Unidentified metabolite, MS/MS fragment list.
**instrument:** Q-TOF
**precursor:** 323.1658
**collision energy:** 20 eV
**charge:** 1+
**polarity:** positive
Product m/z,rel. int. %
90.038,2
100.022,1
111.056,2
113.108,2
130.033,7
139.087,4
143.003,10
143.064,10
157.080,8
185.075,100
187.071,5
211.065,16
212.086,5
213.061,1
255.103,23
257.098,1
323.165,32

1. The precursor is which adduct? [M+H]+
2. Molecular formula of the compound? C14H22N6OS
3. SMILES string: CCN(CC(C)C#N)C(=O)CSc1nnnn1C1CCCC1
